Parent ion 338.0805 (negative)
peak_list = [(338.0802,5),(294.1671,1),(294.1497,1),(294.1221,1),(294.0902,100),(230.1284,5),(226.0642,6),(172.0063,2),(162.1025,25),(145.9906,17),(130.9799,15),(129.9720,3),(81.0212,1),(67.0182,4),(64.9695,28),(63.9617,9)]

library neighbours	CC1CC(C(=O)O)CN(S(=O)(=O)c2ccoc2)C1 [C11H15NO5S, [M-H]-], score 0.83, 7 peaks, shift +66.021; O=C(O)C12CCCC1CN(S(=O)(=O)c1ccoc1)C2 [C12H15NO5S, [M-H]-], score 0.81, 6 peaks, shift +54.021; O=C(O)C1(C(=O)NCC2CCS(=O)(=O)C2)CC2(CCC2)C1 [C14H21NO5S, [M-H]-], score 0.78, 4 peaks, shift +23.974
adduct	[M-H]-
neutral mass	339.0889
formula	C14H17N3O5S
groups	carboxylic acid, sulfonamide, piperidine, furan, pyrazole
smiles	Cn1cc(C(=O)O)c(C2CCCN(S(=O)(=O)c3ccoc3)C2)n1
instrument	Orbitrap ID-X
collision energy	NCE 30%
